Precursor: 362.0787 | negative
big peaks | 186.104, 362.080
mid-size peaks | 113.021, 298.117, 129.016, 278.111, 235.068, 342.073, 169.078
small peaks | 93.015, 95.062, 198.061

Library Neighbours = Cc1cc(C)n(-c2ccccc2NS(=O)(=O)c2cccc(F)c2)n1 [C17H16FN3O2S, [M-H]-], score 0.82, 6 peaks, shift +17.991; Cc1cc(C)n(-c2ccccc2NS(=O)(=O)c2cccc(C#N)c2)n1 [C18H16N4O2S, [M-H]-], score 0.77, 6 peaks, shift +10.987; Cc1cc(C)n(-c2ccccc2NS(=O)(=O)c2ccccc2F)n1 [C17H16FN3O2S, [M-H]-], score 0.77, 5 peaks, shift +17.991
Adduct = [M-H]-
Formula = C17H15F2N3O2S
Fragments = 342.073 C17H13FN3O2S-; 186.104 C11H12N3-; 113.021 C6H3F2-
Neutral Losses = FH (hydrogen fluoride) to 342.073
Rdbe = 11
Smiles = Cc1cc(C)n(-c2ccccc2NS(=O)(=O)c2cc(F)ccc2F)n1
Instrument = Bruker timsTOF Pro 2
Collision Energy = 40 eV
Ccs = 176.8
